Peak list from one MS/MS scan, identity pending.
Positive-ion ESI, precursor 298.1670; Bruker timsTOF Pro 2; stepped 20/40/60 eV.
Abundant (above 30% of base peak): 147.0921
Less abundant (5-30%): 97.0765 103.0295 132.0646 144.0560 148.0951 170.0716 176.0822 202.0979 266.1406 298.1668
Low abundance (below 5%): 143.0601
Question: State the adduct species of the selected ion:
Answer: [M+H]+
Question: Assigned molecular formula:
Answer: C16H19N5O
Question: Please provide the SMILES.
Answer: Cc1[nH]c(C2CC(OC)CN2c2ccc(C#N)cn2)nc1C
Question: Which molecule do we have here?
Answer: 6-[(2S,4R)-2-(4,5-dimethyl-1H-imidazol-2-yl)-4-methoxypyrrolidin-1-yl]pyridine-3-carbonitrile
